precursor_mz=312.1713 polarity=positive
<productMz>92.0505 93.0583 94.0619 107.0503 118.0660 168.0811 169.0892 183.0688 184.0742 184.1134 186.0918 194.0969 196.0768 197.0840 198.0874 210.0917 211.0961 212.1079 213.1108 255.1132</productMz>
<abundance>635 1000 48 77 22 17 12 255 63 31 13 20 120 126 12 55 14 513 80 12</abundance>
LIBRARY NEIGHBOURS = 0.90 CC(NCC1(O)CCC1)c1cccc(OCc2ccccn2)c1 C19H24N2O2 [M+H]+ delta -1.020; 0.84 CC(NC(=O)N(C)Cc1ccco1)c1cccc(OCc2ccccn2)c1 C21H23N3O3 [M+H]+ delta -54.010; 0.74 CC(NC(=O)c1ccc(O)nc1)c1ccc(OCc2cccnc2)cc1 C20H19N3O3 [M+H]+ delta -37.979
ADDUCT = [M+H]+
FORMULA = C18H21N3O2
NAME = 3-(prop-2-en-1-yl)-1-(1-{3-[(pyridin-2-yl)methoxy]phenyl}ethyl)urea
SMILES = C=CCNC(=O)NC(C)c1cccc(OCc2ccccn2)c1
INSTRUMENT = Bruker timsTOF Pro 2
COLLISION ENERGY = 40 eV
CCS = 169.2
